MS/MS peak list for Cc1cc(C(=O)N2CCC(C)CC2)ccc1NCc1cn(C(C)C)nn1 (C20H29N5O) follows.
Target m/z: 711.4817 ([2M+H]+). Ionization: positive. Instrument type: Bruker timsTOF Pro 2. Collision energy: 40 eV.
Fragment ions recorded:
{126.092, 96}[C7H12NO+]  {134.060, 65}[C8H8NO+]  {233.166, 792}[C14H21N2O+]  {257.140, 473}[C14H17N4O+]  {269.166, 25}  {328.239, 139}  {356.245, 999}[C20H30N5O+]
